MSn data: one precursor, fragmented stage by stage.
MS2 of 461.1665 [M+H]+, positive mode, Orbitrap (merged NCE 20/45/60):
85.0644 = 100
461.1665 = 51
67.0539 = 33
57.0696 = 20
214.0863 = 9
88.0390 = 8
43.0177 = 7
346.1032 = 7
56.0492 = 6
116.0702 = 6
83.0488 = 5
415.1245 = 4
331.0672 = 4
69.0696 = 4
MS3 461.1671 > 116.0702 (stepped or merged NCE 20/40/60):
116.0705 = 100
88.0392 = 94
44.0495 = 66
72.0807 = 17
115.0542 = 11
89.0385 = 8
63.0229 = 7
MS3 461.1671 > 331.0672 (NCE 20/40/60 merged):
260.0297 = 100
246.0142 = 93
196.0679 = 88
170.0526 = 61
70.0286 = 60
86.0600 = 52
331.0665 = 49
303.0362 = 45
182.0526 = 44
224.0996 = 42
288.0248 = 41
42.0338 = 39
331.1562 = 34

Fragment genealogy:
C19H27F2N4O5S+ -(C14H17F2N3O3S)-> C5H10NO2+
C19H27F2N4O5S+ -(C7H14O2)-> C12H13F2N4O3S+
{"formula": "C19H26F2N4O5S", "class": "Piperazines", "smiles": "CCOC(=O)N1CCN(c2nc(F)c3c(c2F)S(=O)(=O)CCN3CC2CCCO2)CC1"}
